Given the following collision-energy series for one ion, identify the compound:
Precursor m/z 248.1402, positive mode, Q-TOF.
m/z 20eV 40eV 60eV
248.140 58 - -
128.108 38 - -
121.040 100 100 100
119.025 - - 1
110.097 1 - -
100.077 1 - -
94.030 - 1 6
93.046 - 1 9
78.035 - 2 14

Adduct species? [M+H]+. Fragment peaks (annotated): 128.108 C7H14NO+, 121.040 C6H5N2O+, 78.035 C5H4N+. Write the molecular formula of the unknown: C13H17N3O2. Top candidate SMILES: O=C(Nc1cccnc1)N1CCOCC2(CC2)C1.
